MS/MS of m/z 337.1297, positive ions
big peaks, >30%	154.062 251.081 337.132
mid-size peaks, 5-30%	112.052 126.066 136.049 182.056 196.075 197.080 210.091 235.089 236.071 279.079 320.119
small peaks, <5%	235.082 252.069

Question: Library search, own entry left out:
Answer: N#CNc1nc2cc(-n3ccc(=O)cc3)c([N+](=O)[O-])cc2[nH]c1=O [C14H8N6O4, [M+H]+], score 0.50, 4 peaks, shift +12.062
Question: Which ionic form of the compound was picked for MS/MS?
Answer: [M+H]+
Question: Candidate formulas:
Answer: C18H16N4O3 (+0.5 ppm), C16H15F3N4O (+7.8 ppm), C9H23F2N4O3PS (+8.2 ppm); 69 CHNOPSFCl formulas within 10 ppm
Question: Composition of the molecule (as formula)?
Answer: C18H16N4O3
Question: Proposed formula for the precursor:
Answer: C18H17N4O3+
Question: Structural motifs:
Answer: methoxy; benzene ring
Question: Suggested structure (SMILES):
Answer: COc1ccc2ccccc2c1-c1cc(Cn2ncn(C)c2=O)on1
Question: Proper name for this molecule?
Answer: 1-{[3-(2-methoxynaphthalen-1-yl)-1,2-oxazol-5-yl]methyl}-4-methyl-4,5-dihydro-1H-1,2,4-triazol-5-one
Question: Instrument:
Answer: Bruker timsTOF Pro 2
Question: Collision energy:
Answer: 20 eV
Question: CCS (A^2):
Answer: 179.3
